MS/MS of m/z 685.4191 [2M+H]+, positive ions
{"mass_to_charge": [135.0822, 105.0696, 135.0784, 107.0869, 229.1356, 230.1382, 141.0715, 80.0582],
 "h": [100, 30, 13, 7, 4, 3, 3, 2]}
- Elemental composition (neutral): C19H26N4O2
- Identify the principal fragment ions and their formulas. 135.0822 C9H11O+, 107.0869 C8H11+, 105.0696 C8H9+
- Predicted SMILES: COc1ccc(C)cc1CNC1CCC(=O)N(C)C1c1ccnn1C
- Which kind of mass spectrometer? Bruker timsTOF Pro 2
- Energy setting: 60 eV
- CCS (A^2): 265.7
